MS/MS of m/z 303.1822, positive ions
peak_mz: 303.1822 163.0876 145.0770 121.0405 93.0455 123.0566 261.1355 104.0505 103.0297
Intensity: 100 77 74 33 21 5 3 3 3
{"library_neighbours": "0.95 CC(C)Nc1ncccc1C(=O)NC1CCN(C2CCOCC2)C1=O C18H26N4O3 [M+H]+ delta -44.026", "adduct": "[M+H]+", "formula": "C16H22N4O2", "precursor_ion": "C16H23N4O2+", "fragments": "163.0876 C9H11N2O+, 145.0770 C9H9N2+, 121.0405 C6H5N2O+", "smiles": "CC(C)Nc1ncccc1C(=O)N1CCCC2C(=O)NCC21", "instrument": "Bruker timsTOF Pro 2", "collision_energy": "20/40/60 eV combined", "ccs": "175.3"}
